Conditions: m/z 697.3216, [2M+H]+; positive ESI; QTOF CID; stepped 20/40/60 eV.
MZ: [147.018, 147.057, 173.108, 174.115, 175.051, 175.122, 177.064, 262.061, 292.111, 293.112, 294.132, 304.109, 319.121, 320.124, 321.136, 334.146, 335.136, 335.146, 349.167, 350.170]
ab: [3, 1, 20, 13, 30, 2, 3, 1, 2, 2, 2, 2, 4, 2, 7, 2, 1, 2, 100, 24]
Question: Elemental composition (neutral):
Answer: C20H20N4O2
Question: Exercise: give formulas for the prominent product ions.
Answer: 349.167 C20H21N4O2+, 321.136 C18H17N4O2+, 319.121 C18H15N4O2+, 175.051 C9H7N2O2+, 174.115 C11H14N2+, 173.108 C11H13N2+
Question: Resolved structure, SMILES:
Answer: CCc1noc2ncc(C(=O)N3CCN(C4CC4)c4ccccc43)cc12
